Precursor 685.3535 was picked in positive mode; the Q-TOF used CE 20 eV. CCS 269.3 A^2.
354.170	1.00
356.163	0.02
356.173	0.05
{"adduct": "[2M+Na]+", "neutral_mass": "331.1817", "formula": "C16H29NO4S"}
